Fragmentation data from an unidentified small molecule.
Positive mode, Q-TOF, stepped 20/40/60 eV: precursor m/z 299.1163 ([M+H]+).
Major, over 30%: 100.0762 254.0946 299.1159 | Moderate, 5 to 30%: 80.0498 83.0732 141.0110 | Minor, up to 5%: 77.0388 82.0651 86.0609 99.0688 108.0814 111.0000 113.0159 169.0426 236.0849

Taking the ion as [M+H]+, the neutral mass is 299.1163 - 1.0073 = 298.1090 Da.
38 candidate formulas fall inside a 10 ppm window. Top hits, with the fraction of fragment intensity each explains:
C14H19ClN2O3 +2.0 ppm, 100%
C13H19N2O4P +2.6 ppm, 100%
C12H15FN4O4 +4.3 ppm, 100%
Tied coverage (C14H19ClN2O3 / C13H19N2O4P). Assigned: C14H19ClN2O3 | +2.0 ppm | RDBE 6
Peak-by-peak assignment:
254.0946 C13H17ClNO2+, loss of formamide (or NH3 + CO) (CH3NO)
141.0110 C7H6ClO+, loss of C7H14N2O2
100.0762 C5H10NO+, loss of C9H10ClNO2
83.0732 C5H9N+, loss of C9H11ClNO3
80.0498 C5H6N+, loss of C9H14ClNO3
ID: NC(=O)C1CC(O)CN1CCCOc1ccc(Cl)cc1  FORMULA: C14H19ClN2O3
Stereo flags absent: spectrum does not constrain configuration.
